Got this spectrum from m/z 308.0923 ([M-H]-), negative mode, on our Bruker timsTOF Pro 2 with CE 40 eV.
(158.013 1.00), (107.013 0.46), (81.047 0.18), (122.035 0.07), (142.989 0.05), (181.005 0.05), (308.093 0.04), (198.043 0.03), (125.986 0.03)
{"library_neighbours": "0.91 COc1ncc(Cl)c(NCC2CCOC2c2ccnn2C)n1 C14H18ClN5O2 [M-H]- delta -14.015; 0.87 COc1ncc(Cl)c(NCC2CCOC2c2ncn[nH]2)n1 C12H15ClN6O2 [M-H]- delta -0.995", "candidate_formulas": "C13H16ClN5O2 (+1.0 ppm), C12H20ClNO6 (+5.4 ppm), C14H11N7O2 (+7.0 ppm), C16H20FNS2 (-8.2 ppm); 49 CHNOPSFCl formulas within 10 ppm", "formula": "C13H16ClN5O2", "fragments": "158.013 C5H5ClN3O-; 122.035 C5H4N3O-; 81.047 C4H5N2-", "smiles": "COc1ncc(Cl)c(NC2CCOC2c2ccnn2C)n1", "name": "5-chloro-2-methoxy-N-[(2S,3S)-2-(1-methyl-1H-pyrazol-5-yl)oxolan-3-yl]pyrimidin-4-amine"}
